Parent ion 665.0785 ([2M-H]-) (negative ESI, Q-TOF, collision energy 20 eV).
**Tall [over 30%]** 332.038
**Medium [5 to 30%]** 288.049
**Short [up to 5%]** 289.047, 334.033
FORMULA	C13H16ClNO5S
